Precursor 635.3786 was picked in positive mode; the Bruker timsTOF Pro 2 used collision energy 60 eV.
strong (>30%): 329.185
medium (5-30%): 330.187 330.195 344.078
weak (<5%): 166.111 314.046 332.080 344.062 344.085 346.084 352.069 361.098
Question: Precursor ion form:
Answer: [2M+Na]+
Question: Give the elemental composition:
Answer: C17H26N2O3
Question: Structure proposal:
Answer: Cc1cccc(OCC(C)NC(=O)NC2CCC(O)CC2)c1
